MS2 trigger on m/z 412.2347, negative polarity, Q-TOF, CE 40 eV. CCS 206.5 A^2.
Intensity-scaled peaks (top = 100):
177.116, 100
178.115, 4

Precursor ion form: [M+HCOO]-
Neutral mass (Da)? 367.2372
The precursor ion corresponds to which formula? C22H30N5O3-
The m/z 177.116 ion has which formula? C9H13N4-
Which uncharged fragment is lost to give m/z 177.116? C13H17NO3
What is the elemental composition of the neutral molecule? C21H29N5O
Total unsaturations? 10
Suggested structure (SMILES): CC(C)(CNC(=O)N1CCC(Nc2cccnn2)CC1)Cc1ccccc1
Structure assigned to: N-(2,2-dimethyl-3-phenylpropyl)-4-[(pyridazin-3-yl)amino]piperidine-1-carboxamide
